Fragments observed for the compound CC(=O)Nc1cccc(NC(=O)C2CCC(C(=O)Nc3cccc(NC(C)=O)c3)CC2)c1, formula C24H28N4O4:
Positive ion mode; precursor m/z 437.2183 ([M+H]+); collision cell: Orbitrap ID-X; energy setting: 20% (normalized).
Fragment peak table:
S (over 30%):
287.139 [C16H19N2O3+] 269.128 [C16H17N2O2+] 259.144 [C15H19N2O2+] 151.087 [C8H11N2O+]
W (up to 5%):
109.076 [C6H9N2+]
